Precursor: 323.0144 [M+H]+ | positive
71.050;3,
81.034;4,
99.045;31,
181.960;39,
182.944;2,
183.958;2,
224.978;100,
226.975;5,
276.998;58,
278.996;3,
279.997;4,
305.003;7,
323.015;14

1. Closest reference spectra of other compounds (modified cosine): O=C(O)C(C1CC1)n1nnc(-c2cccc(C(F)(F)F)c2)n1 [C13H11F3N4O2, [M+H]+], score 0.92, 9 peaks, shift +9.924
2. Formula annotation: C12H11BrN4O2
3. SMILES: O=C(O)C(C1CC1)n1nnc(-c2ccc(Br)cc2)n1
4. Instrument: Bruker timsTOF Pro 2
5. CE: 20 eV
6. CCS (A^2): 168.4
